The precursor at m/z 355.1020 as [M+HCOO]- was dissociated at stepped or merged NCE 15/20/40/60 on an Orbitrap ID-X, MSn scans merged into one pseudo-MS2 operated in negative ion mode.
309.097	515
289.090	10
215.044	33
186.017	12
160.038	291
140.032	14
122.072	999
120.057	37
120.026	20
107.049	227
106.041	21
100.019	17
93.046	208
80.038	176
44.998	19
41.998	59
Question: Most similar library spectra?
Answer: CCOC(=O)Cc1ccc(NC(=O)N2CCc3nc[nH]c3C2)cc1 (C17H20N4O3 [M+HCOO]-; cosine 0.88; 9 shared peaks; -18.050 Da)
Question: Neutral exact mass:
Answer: 310.1041
Question: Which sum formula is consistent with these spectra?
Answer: C14H13F3N4O
Question: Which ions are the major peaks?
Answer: 309.097 C14H12F3N4O-; 160.038 C7H5F3N-; 122.072 C6H8N3-; 107.049 C5H5N3-; 93.046 C5H5N2-
Question: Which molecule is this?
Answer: N-[2-(TRIFLUOROMETHYL)PHENYL]-1H,4H,5H,6H,7H-IMIDAZO[4,5-C]PYRIDINE-5-CARBOXAMIDE
Question: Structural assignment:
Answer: O=C(Nc1ccccc1C(F)(F)F)N1CCc2nc[nH]c2C1
